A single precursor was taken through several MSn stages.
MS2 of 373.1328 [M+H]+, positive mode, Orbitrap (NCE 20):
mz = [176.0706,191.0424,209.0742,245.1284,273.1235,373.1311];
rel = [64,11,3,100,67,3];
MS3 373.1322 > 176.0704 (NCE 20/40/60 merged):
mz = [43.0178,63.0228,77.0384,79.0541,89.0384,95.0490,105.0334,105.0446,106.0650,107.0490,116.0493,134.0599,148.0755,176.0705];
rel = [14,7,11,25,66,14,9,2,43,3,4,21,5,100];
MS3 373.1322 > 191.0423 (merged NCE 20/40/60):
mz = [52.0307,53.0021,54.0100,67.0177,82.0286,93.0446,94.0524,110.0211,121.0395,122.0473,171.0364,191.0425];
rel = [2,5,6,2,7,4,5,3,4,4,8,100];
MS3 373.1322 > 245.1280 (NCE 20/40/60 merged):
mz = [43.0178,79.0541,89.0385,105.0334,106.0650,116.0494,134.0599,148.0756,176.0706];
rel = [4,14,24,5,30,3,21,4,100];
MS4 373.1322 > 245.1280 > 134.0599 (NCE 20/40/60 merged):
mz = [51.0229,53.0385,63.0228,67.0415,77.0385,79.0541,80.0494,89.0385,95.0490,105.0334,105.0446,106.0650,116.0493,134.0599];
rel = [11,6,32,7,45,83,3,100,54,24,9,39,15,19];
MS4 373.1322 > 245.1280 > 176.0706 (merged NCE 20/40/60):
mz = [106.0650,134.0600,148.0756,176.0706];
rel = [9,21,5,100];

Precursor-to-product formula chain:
C18H21N4O3S+ -(C8H11N3OS)-> C10H10NO2+
C18H21N4O3S+ -(C4H4N2OS)-> C14H17N2O2+ -(C6H9NO)-> C8H8NO+
C18H21N4O3S+ -(C4H4N2OS)-> C14H17N2O2+ -(C4H7N)-> C10H10NO2+
1. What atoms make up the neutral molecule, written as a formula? C18H20N4O3S
2. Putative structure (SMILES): CC(=O)NCc1ccc(C(=O)N2CCCC2C(=O)Nc2nccs2)cc1
